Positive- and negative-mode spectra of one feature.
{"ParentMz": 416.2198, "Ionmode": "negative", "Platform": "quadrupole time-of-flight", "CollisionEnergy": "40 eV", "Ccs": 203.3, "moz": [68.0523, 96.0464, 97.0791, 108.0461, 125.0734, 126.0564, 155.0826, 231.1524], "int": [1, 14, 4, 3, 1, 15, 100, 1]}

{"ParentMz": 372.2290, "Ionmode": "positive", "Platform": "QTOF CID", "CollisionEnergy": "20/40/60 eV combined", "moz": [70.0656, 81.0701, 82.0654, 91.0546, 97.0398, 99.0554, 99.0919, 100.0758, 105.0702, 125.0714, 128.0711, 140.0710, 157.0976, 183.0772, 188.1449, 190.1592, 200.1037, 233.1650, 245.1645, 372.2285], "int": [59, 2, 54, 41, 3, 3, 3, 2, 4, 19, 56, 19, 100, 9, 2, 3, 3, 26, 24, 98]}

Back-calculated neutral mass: 371.2216 from 416.2198 as [M+HCOO]-, 371.2217 from 372.2290 as [M+H]+.
- Molecular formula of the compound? C21H29N3O3
- Label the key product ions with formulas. from the [M+H]+ precursor, 157.0976 C7H13N2O2+; 128.0711 C6H10NO2+; 91.0546 C7H7+; 82.0654 C5H8N+; 70.0656 C4H8N+
- What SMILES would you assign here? O=C1COC2(CCN(C(=O)NCC3(Cc4ccccc4)CCCC3)CC2)N1
